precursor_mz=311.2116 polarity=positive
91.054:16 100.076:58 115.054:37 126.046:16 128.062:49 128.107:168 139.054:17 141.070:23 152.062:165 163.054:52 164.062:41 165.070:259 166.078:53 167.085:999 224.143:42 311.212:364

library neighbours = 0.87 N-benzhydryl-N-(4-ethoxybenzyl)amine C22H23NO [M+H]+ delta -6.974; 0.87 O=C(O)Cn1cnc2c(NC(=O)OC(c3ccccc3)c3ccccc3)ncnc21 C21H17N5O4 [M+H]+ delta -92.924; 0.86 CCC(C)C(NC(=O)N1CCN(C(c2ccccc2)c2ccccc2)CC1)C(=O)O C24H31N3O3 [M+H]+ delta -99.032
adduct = [M+H]+
neutral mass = 310.2045
formula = C20H26N2O
fragments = 167.085 C13H11+, 165.070 C13H9+, 152.062 C12H8+, 128.107 C7H14NO+, 100.076 C5H10NO+
smiles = c1ccc(-c2ccc(CNCCCN3CCOCC3)cc2)cc1
instrument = Orbitrap ID-X, MSn scans merged into one pseudo-MS2
collision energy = NCE 20/30/40/60 merged
